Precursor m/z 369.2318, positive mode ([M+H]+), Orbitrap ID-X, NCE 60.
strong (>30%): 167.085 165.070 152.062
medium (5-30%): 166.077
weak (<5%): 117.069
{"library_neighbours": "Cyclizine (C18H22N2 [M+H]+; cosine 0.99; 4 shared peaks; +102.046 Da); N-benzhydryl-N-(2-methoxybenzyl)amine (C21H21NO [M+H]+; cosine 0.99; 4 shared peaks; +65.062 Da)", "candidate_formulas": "C26H28N2 (-2.0 ppm), C13H33ClN8S (+2.1 ppm), C11H29FN10OS (+4.0 ppm); 18 CHNOPSFCl formulas within 5 ppm", "formula": "C26H28N2", "precursor_ion": "C26H29N2+", "fragments": "167.085 C13H11+; 166.077 C13H10+; 165.070 C13H9+", "class": "Benzene and substituted derivatives / Diphenylmethanes", "smiles": "C(=Cc1ccccc1)CN1CCN(C(c2ccccc2)c2ccccc2)CC1", "name": "cinnarizine"}
